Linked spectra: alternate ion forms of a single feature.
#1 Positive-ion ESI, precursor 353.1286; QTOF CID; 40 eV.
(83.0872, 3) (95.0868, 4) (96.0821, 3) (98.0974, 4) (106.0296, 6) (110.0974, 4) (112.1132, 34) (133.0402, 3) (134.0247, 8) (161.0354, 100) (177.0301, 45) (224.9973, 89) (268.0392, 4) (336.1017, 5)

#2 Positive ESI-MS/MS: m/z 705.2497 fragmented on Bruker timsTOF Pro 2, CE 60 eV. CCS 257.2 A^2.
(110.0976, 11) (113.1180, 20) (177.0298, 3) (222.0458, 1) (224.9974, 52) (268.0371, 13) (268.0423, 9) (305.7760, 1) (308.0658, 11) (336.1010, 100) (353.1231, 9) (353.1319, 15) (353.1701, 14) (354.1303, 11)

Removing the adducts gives 352.1213 from 353.1286 as [M+H]+; 352.1212 from 705.2497 as [2M+H]+.
Formula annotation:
C15H20N4O4S
Assign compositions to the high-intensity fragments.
from the [2M+H]+ precursor, 336.1010 C15H18N3O4S+, 113.1180 C7H15N+, 110.0976 C7H12N+
Elucidated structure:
CC1CCCN(S(=O)(=O)c2ccc3[nH]c(=O)[nH]c(=O)c3c2)C1CN
